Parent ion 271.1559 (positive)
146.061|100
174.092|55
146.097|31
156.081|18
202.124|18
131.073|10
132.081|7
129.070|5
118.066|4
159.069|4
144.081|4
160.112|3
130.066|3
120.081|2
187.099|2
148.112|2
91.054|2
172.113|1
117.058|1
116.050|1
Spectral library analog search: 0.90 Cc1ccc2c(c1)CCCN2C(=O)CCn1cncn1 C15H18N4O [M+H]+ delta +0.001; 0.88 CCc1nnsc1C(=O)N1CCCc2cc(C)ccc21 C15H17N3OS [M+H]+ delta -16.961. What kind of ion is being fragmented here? [M+H]+. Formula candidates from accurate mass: C15H18N4O (+2.1 ppm), C13H23N2O2P (-4.0 ppm), C7H22N6O3S (+4.5 ppm), C12H24F2O2S (+7.8 ppm); 15 CHNOPSFCl formulas within 10 ppm. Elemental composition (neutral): C15H18N4O. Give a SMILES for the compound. Cc1cccc2c1N(C(=O)CCn1cncn1)CCC2. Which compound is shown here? 1-(8-methyl-1,2,3,4-tetrahydroquinolin-1-yl)-3-(1H-1,2,4-triazol-1-yl)propan-1-one. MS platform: Bruker timsTOF Pro 2. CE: 40 eV. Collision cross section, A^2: 166.9.
